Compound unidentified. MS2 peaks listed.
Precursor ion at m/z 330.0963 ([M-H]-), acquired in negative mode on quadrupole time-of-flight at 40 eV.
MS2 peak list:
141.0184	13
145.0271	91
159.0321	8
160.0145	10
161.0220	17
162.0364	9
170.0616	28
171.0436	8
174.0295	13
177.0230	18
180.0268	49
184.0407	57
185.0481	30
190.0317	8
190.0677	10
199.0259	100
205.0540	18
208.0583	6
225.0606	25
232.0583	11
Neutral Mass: 331.1031
Precursor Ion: C15H15F3NO4-
Fragments: 232.0583 C13H8F2NO-, 225.0606 C11H9F2NO2-, 199.0259 C9H4F3NO-, 185.0481 C11H7NO2-, 184.0407 C11H6NO2-, 174.0295 C8H5F3O-, 161.0220 C7H4F3O-, 145.0271 C7H4F3-
Formula: C15H16F3NO4
Rdbe: 7
Groups: carboxylic acid; amide; benzene ring; trifluoromethyl
Smiles: C=CCOc1ccc(C(F)(F)F)cc1C(=O)N(CC)CC(=O)O
